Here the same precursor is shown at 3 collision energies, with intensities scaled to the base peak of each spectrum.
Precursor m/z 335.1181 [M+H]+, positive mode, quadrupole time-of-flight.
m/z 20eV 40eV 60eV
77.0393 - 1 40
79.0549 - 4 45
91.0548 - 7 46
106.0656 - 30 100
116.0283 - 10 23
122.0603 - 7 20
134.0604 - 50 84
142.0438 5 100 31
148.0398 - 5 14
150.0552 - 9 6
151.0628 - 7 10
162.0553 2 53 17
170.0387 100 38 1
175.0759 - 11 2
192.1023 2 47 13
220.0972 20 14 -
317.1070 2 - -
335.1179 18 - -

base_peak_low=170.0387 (C6H8N3OS+); base_peak_high=106.0656 (C7H8N+)
- Write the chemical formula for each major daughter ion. 220.0972 C12H14NO3+; 192.1023 C11H14NO2+; 175.0759 C11H11O2+; 170.0387 C6H8N3OS+; 162.0553 C9H8NO2+; 148.0398 C8H6NO2+; 142.0438 C5H8N3S+; 134.0604 C8H8NO+
- What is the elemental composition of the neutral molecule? C15H18N4O3S
- In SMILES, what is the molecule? c1cc2c(cc1NC(=O)C(C)Sc1nncn1C)OCCCO2
- What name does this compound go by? N-(3,4-dihydro-2H-1,5-benzodioxepin-7-yl)-2-[(4-methyl-4H-1,2,4-triazol-3-yl)sulfanyl]propanamide
